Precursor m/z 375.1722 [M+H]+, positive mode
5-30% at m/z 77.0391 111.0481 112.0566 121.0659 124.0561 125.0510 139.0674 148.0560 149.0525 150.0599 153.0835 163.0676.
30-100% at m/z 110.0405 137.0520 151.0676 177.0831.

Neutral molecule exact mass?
374.1642
Formula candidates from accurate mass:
C20H23FN2O4 (+2.0 ppm), C12H30N4O5S2 (-2.2 ppm), C14H32FN2O2PS2 (+6.0 ppm), C16H19FN8O2 (+9.1 ppm); 90 CHNOPSFCl formulas within 10 ppm
Candidate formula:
C20H23FN2O4
Assigned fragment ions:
177.0831 C10H10FN2+, 153.0835 C8H10FN2+, 151.0676 C8H8FN2+, 137.0520 C7H6FN2+, 110.0405 C6H5FN+
Precursor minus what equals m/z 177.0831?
C10H14O4
Notes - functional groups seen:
lactam; alcohol; aniline nitrogen; benzene ring; aryl fluoride
Identify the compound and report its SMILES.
CCOc1ccc(OCC(O)CN2CCC(=O)Nc3cc(F)ccc32)cc1
MS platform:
Bruker timsTOF Pro 2
Energy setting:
60 eV
Collision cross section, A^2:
189.8
